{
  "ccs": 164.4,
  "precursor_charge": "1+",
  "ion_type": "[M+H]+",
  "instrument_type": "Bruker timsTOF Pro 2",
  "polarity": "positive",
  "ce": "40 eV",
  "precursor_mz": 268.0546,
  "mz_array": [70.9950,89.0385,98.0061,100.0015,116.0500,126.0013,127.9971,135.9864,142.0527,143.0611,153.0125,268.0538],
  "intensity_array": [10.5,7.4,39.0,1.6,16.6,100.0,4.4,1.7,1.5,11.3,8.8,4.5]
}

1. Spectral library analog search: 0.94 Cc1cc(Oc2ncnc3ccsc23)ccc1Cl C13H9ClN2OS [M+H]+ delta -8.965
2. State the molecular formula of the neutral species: C14H9N3OS
3. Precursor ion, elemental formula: C14H10N3OS+
4. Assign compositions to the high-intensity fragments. 153.0125 C6H5N2OS+; 116.0500 C8H6N+; 89.0385 C7H5+
5. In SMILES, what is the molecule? C(#N)c1ccc(Oc2ncnc3ccsc23)c(C)c1
